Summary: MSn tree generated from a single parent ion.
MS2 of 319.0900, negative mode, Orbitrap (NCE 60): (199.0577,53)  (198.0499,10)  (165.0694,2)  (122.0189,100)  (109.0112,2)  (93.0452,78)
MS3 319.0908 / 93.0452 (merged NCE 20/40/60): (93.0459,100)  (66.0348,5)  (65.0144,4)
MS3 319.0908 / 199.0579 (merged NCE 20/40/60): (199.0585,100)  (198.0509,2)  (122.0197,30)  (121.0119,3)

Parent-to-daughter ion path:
C19H15N2OS-, minus C14H10OS gives C5H5N2-
C19H15N2OS-, minus C6H4N2O gives C13H11S-
{"adduct": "[M-H]-", "formula": "C19H16N2OS", "smiles": "c1cccc(SC(C(=O)Nc2ccncc2)c2ccccc2)c1", "name": "2-phenyl-2-(phenylsulfanyl)-N-(pyridin-4-yl)acetamide"}
